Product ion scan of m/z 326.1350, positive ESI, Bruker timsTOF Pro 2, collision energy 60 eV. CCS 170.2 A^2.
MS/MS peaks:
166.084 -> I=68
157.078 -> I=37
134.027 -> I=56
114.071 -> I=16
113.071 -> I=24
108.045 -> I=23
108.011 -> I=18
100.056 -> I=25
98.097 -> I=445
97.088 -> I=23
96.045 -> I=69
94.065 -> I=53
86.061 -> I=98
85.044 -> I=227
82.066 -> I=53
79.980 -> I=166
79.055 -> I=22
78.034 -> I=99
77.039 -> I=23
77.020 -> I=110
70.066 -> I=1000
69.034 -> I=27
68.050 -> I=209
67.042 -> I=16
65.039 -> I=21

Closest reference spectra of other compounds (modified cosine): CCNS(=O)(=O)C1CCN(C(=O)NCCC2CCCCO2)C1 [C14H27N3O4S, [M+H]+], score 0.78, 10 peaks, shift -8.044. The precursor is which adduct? [M+H]+. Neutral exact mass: 325.1272. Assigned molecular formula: C12H21F2N3O3S. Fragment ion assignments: 85.044 C5H6F+; 79.980 H2NO2S+; 77.020 C3H3F2+; 70.066 C4H8N+; 68.050 C4H6N+. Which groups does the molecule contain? sulfonamide, urea, pyrrolidine. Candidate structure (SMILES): CCNS(=O)(=O)C1CCN(C(=O)NCC2(C(F)F)CC2)C1. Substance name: N-{[1-(difluoromethyl)cyclopropyl]methyl}-3-(ethylsulfamoyl)pyrrolidine-1-carboxamide.
